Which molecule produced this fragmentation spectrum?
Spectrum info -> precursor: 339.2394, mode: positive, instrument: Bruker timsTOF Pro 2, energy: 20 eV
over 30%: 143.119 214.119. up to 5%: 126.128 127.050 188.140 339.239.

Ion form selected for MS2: [M+H]+. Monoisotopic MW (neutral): 338.2318. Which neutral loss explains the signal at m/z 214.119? C8H15N. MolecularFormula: C17H30N4O3. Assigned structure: CC(C)NC(=O)CN(C)CC(=O)NC(=O)NCCC1=CCCCC1.
